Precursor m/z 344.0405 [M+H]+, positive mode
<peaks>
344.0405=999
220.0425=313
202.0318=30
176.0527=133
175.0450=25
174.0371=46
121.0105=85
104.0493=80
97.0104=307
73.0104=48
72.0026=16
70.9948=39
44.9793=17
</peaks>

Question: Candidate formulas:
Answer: C17H13NO3S2 (-1.3 ppm), C10H16ClFN3O3PS (+2.8 ppm), C17H11ClFN3S (-4.1 ppm); 54 CHNOPSFCl formulas within 5 ppm
Question: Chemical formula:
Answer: C17H13NO3S2
Question: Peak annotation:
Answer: 220.0425 C11H10NO2S+, 202.0318 C11H8NOS+, 176.0527 C10H10NS+, 174.0371 C10H8NS+, 97.0104 C5H5S+
Question: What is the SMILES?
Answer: Cc1nc(-c2ccccc2)sc1C(=O)OCC(=O)c1cccs1
Question: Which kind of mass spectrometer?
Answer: Orbitrap ID-X
Question: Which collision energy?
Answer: merged NCE 20/60
